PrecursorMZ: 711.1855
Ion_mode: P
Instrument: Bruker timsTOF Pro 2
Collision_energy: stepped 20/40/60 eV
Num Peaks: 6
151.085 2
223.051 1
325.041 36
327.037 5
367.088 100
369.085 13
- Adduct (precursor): [2M+Na]+
- MolecularFormula: C13H20N4O3S2
- Can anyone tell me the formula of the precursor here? C26H40N8NaO6S4+
- Resolved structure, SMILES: CC(C)Oc1nnc(SCC(=O)NCC(=O)N2CCCC2)s1
